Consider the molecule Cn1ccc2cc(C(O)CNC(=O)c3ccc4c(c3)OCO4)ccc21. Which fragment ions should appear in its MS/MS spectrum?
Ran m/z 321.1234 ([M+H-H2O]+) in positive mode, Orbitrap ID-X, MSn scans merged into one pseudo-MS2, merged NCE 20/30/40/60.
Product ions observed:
63.023 / 2
65.038 / 75
109.028 / 2
121.028 / 26
139.039 / 3
149.023 / 100
304.097 / 2
321.123 / 8
